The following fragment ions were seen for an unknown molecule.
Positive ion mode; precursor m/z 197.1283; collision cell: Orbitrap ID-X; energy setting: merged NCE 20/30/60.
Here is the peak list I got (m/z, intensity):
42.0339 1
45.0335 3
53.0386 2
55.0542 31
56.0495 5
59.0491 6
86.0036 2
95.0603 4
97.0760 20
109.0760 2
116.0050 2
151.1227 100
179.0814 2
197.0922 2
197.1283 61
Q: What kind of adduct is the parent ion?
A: [M+H]+
Q: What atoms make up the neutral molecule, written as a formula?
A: C10H16N2O2
Q: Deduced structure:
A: Cc1cc(C)n(C(C(=O)O)C(C)C)n1
